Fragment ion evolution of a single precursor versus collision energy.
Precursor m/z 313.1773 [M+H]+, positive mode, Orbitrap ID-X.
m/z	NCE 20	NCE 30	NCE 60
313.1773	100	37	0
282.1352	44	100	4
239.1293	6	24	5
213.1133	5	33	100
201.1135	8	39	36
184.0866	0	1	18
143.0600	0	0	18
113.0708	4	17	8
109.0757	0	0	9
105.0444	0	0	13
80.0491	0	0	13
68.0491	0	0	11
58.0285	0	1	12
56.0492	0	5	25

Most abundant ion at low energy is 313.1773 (C16H21N6O+); at high energy it is 213.1133 (C12H13N4+).
FRAGMENTS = 282.1352 C15H16N5O+, 239.1293 C14H15N4+, 213.1133 C12H13N4+, 201.1135 C11H13N4+, 184.0866 C11H10N3+, 143.0600 C9H7N2+, 113.0708 C5H9N2O+, 105.0444 C6H5N2+
FORMULA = C16H20N6O
NAME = 1-{1-[5,6-dimethyl-2-(pyridin-4-yl)pyrimidin-4-yl]azetidin-3-yl}-3-methylurea
SMILES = CNC(=O)NC1CN(c2nc(-c3ccncc3)nc(C)c2C)C1
